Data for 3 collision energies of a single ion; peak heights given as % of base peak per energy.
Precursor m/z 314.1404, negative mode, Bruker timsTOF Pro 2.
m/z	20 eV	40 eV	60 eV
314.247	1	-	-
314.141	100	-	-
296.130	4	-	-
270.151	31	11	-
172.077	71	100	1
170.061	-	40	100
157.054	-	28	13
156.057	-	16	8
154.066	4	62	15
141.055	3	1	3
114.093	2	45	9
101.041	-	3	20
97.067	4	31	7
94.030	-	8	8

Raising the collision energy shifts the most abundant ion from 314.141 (C18H20NO4-) to 170.061 (C11H8NO-).
ADDUCT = [M-H]-
FRAGMENTS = 270.151 C17H20NO2-; 172.077 C11H10NO-; 170.061 C11H8NO-; 156.057 C11H8O-; 154.066 C11H8N-; 114.093 C6H12NO-; 97.067 C6H9O-
FORMULA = C18H21NO4
SMILES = CC(C)(CC(=O)O)CC(=O)NC(c1ccccc1)c1ccco1
NAME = 4-{[(furan-2-yl)(phenyl)methyl]carbamoyl}-3,3-dimethylbutanoic acid
